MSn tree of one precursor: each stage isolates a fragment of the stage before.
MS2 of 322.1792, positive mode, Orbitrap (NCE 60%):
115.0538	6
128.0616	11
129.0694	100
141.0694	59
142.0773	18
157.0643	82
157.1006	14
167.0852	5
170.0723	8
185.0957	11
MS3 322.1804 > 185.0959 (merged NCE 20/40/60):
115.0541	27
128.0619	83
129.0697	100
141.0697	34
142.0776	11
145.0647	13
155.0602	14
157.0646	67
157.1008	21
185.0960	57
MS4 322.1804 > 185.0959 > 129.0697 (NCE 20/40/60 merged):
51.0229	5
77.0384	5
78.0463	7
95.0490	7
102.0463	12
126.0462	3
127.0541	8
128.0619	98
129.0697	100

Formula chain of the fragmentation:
C21H24NO2+ -(C8H11NO)-> C13H13O+ -(C3H4O)-> C10H9+
{"adduct": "[M+H]+", "formula": "C21H23NO2", "smiles": "CCOc1ccc2ccccc2c1CNCC(O)c1ccccc1"}
